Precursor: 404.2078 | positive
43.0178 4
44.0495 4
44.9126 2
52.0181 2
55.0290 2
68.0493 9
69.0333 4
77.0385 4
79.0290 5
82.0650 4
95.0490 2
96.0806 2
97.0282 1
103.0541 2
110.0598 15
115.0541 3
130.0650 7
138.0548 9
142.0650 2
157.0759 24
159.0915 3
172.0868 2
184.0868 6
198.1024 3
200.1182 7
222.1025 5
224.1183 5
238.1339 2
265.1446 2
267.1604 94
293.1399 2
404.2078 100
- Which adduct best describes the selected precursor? [M+H]+
- Formula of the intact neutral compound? C23H25N5O2
- Note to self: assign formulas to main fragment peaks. 267.1604 C16H19N4+, 157.0759 C10H9N2+, 138.0548 C7H8NO2+, 110.0598 C6H8NO+, 68.0493 C4H6N+
- Annotated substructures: amide; benzene ring; pyrrolidine
- Resolved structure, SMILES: Cc1noc(C)c1CC(=O)N1CC2CN(c3ccc(-c4ccccc4)nn3)CC2C1
- Instrument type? Orbitrap ID-X, MSn scans merged into one pseudo-MS2
- Energy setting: merged NCE 20/40/45/60
